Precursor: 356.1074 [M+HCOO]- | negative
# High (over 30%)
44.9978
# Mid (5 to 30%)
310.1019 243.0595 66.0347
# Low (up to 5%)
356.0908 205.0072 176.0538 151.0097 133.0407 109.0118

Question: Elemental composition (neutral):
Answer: C17H17N3OS
Question: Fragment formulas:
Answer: 310.1019 C17H16N3OS-, 243.0595 C13H11N2OS-, 66.0347 C4H4N-
Question: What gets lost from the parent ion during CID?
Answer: CH2O2 (formic acid from the adduct) to 310.1019
Question: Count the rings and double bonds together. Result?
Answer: 11
Question: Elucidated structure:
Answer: c1sccc1C(CC(=O)NCc1ccccn1)n1cccc1
Question: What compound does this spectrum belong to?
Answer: EiM08-39258
Question: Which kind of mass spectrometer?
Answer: Orbitrap ID-X, MSn scans merged into one pseudo-MS2
Question: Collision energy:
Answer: stepped or merged NCE 15/20/40/60
